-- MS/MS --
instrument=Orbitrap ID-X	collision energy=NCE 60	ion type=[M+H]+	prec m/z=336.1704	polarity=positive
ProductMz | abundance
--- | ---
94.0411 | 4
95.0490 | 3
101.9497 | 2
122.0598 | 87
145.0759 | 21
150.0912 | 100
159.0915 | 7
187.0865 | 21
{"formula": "C20H21N3O2", "smiles": "CCOc1ccc(N2CC(c3nc4ccc(C)cc4[nH]3)CC2=O)cc1"}
